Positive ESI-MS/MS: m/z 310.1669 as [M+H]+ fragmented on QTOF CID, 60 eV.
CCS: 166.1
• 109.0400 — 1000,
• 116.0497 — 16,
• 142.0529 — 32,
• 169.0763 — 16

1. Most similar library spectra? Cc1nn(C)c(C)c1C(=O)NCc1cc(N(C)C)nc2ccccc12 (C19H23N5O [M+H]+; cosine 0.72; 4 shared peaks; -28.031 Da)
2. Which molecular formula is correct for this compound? C17H19N5O
3. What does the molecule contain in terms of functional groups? amide, aniline nitrogen, nitrile, benzene ring, pyrrolidine, pyrazole
4. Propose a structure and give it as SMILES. O=C(c1ccn(C)n1)N1CCC(N(C)c2cccc(C#N)c2)C1
